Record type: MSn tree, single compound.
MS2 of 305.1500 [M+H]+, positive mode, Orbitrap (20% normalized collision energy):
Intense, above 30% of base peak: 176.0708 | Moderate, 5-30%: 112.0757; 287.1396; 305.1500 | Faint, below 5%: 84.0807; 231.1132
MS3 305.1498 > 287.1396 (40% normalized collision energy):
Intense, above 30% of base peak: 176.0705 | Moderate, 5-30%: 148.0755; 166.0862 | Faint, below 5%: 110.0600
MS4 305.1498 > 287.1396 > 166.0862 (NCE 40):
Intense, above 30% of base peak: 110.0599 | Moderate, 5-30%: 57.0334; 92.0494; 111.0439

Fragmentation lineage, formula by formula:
C16H21N2O4+ -(H2O)-> C16H19N2O3+
{"formula": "C16H20N2O4", "smiles": "CCC(=O)Nc1cccc(C(=O)N2CCCC(C(=O)O)C2)c1", "name": "1-[3-(propionylamino)benzoyl]piperidine-3-carboxylic acid"}
